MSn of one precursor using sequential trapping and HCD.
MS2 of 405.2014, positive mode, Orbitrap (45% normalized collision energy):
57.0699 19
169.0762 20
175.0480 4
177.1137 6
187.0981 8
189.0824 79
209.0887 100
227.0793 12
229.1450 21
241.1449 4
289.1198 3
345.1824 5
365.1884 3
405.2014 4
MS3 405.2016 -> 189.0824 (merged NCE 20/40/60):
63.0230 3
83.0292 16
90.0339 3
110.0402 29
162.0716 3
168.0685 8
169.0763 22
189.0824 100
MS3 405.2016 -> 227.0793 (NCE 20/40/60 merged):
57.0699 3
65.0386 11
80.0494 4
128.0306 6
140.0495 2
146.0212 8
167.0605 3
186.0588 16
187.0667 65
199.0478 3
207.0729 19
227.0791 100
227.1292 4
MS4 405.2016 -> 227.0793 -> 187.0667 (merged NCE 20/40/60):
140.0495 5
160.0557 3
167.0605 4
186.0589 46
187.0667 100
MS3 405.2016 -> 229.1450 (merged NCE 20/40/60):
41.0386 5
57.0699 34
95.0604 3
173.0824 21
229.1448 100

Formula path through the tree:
C20H24F3N6+ -(C9H14F2N4)-> C11H10FN2+
C20H24F3N6+ -(C9H14N4)-> C11H10F3N2+ -(F2H2)-> C11H8FN2+
C20H24F3N6+ -(C7H7F3N2)-> C13H17N4+
Adduct	[M+H]+
Formula	C20H23F3N6
Smiles	CC(C)(C)c1ccc2nnc(C3CCN(c4ncccc4C(F)(F)F)CC3)n2n1
